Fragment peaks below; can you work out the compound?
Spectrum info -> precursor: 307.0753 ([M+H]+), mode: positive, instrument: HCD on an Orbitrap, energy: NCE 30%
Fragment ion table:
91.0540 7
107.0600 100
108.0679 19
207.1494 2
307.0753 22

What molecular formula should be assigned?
C14H14N2O4S
SMILES:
Nc1ccc(NS(=O)(=O)c2ccc3c(c2)OCCO3)cc1
